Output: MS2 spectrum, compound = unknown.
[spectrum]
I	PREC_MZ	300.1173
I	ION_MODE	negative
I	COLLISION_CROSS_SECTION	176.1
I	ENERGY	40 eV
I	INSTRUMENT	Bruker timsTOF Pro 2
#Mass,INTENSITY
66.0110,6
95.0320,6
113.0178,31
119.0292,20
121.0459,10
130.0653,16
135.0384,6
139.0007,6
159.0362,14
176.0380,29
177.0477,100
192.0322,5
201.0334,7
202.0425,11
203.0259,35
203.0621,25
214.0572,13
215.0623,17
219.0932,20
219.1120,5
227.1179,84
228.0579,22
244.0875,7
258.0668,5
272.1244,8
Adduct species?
[M-H]-
Which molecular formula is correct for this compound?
C16H19N3OS
Give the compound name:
2-(5-methyl-1,3,4-thiadiazol-2-yl)-N-[(1-phenylcyclobutyl)methyl]acetamide
Tentative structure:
Cc1nnc(CC(=O)NCC2(c3ccccc3)CCC2)s1
